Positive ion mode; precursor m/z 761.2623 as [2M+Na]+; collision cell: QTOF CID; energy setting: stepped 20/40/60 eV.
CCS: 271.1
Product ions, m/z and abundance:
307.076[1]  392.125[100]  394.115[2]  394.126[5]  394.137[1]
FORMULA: C16H23N3O5S
